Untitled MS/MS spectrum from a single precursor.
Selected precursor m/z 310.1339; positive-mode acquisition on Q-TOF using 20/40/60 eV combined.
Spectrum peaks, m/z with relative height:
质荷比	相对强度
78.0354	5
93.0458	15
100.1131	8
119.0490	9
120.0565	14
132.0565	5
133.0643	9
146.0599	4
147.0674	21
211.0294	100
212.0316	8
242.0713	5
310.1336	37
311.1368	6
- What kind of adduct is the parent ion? [M+H]+
- What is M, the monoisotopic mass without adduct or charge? 309.1259
- The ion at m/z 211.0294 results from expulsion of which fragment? C6H13N
- What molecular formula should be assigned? C13H19N5O2S
- Structure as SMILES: CC(C1CC1)N(C)S(=O)(=O)NCc1nnc2ccccn12
